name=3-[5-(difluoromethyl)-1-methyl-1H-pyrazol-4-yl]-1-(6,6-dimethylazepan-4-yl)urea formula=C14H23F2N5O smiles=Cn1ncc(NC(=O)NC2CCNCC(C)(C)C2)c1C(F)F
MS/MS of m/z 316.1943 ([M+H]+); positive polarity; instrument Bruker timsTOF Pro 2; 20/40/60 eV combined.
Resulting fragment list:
[
109.1015 (3) [C8H13+]
126.1284 (100) [C8H16N+]
143.1549 (11) [C8H19N2+]
154.0416 (2) [C6H5FN3O+]
169.1341 (5) [C9H17N2O+]
276.1828 (17) [C14H22N5O+]
316.1948 (76) [C14H24F2N5O+]
]
Collision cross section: 172.5
